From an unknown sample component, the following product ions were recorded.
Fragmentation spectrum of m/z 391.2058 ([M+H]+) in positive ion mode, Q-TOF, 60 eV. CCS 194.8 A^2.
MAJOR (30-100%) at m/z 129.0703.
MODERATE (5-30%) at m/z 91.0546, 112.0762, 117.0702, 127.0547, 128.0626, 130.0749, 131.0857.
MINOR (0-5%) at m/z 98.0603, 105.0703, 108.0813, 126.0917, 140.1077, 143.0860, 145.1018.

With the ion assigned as [M+H]+, the free molecule has mass 391.2058 - 1.0073 = 390.1985.
The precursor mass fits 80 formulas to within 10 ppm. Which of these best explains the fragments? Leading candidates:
C16H25F3N6O2 -1.5 ppm, 96%
C21H30N2O3S +2.1 ppm, 100%
C17H29F2N4O2P -2.8 ppm, 96%
Most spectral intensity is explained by C21H30N2O3S; it sits at +2.1 ppm with RDBE 8.
Candidate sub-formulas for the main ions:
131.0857 C10H11+, loss of C11H20N2O3S
129.0703 C10H9+, loss of C11H22N2O3S
128.0626 C10H8+, loss of C11H23N2O3S
127.0547 C10H7+, loss of C11H24N2O3S
117.0702 C9H9+, loss of C12H22N2O3S
112.0762 C6H10NO+, loss of C15H21NO2S
91.0546 C7H7+, loss of C14H24N2O3S; benzyl/tropylium
We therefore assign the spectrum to CN=S1(=O)CCC2(CC1)CN(C(=O)CC1CCc3ccccc3C1)CCO2, a compound of formula C21H30N2O3S.
